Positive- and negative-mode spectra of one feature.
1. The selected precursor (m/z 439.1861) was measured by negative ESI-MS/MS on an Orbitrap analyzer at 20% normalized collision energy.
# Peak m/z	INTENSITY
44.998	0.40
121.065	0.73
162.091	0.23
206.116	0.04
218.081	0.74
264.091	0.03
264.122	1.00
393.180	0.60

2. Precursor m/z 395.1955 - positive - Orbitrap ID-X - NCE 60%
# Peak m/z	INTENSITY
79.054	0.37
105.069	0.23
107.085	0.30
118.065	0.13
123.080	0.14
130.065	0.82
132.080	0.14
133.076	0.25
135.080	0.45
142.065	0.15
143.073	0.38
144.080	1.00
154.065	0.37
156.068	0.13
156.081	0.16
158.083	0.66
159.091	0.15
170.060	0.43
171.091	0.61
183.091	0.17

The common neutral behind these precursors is 394.1879 from 439.1861 as [M+HCOO]-, 394.1882 from 395.1955 as [M+H]+.
formula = C23H26N2O4
fragments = from the [M+H]+ precursor, 171.091 C11H11N2+; 158.083 C10H10N2+; 144.080 C10H10N+; 135.080 C9H11O+; 130.065 C9H8N+
smiles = CCOC(=O)C(Cc1c[nH]c2ccccc12)NC(=O)COc1ccc(CC)cc1
